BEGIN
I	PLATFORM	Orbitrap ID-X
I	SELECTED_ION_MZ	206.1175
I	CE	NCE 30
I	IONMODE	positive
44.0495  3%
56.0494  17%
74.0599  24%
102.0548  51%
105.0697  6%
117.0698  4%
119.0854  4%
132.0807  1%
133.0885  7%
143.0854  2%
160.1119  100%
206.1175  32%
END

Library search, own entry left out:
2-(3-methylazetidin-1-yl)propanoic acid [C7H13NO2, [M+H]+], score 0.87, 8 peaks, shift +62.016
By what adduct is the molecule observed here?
[M+H]+
Monoisotopic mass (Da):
205.1103
Formula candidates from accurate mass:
C12H15NO2 (-0.3 ppm), C5H15N7S (-3.6 ppm), C7H16ClN5 (+3.9 ppm)
Empirical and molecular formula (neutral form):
C12H15NO2
Calculate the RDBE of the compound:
6
Give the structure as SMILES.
CC(C(=O)O)N1CCc2ccccc2C1
